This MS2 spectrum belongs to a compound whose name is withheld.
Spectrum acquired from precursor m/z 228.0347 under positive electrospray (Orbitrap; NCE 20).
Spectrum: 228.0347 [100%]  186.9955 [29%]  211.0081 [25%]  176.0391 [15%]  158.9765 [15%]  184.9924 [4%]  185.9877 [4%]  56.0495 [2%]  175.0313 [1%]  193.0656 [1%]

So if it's [M+H]+, the molecule itself is 228.0347 - 1.0073 = 227.0274 Da.
Accurate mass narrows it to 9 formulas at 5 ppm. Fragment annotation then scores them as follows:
C6H8ClF2N3O2 +0.5 ppm, 83%
C5H8F2N3O3P +1.3 ppm, 83%
C11H11Cl2N +2.5 ppm, 99%
C10H5N5S +3.8 ppm, 62%
The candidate C11H11Cl2N wins on explained fragment intensity; error +2.5 ppm, RDBE 6.
Interpreting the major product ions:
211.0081 C11H9Cl2+, loss of ammonia (H3N)
186.9955 C8H7Cl2N+, loss of C3H5
184.9924 C9H7Cl2+, loss of C2H5N
176.0391 C11H9Cl+, loss of ClH3N
158.9765 C7H5Cl2+, loss of C4H7N
Each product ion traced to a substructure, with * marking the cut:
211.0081 *CC1CC1(C*)c1ccc(Cl)c(Cl)c1
184.9924 *C1CC1(*)c1ccc(Cl)c(Cl)c1
Taken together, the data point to Amitifadine (C11H11Cl2N; Clc1ccc(C23CNCC2C3)cc1Cl).
Compound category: Phenylpiperidines
